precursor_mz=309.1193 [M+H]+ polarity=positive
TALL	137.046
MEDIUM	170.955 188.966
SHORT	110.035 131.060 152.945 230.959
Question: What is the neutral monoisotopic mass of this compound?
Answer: 308.1121
Question: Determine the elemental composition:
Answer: C13H16N4O5
Question: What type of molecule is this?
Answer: Purine nucleosides
Question: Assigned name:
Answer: 2',3'-O-Isopropylideneinosine
Question: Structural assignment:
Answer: CC1(C)OC2C(CO)OC(n3cnc4c(=O)nc[nH]c43)C2O1
Question: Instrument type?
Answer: Orbitrap ID-X
Question: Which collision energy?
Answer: NCE 30%
